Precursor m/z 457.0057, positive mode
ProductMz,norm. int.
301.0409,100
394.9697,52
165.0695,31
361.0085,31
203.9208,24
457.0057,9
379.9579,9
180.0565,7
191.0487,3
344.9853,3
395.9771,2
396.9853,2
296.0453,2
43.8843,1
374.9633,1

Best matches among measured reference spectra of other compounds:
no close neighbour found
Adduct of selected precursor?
[M+H]+
State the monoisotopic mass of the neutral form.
456.0000
Formula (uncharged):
C17H15BrClFN4O3
Class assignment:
Organoheterocyclic compounds / Benzimidazoles
Structure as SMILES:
Cn1cnc2c(F)c(Nc3ccc(Br)cc3Cl)c(C(=O)NOCCO)cc21
Best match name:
Selumetinib
Instrument:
Orbitrap ID-X
CE:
NCE 30
